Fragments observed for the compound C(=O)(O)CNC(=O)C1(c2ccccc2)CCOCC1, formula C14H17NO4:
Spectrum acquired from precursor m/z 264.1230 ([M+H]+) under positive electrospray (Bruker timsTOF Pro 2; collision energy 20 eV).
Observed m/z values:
s > 30 %:
161.0967
m 5–30 %:
91.0546, 117.0705, 131.0861, 143.0862
w ≤ 5 %:
105.0703, 133.0656, 264.1236
CCS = 154.0
